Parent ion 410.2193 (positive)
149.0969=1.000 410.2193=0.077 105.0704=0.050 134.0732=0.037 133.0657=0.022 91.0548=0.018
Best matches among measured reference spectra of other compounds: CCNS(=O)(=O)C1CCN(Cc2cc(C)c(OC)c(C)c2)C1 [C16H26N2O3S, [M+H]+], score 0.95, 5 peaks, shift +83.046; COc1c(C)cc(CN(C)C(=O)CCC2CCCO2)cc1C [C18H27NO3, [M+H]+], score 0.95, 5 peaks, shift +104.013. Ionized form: [M+H]+. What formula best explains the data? C22H27N5O3. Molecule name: 2-(5-{4-methoxy-1-[(4-methoxy-3,5-dimethylphenyl)methyl]piperidin-4-yl}-1,2,4-oxadiazol-3-yl)pyrazine. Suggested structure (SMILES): COc1c(C)cc(CN2CCC(OC)(c3nc(-c4cnccn4)no3)CC2)cc1C. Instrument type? Bruker timsTOF Pro 2. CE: stepped 20/40/60 eV. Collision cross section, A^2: 202.3.
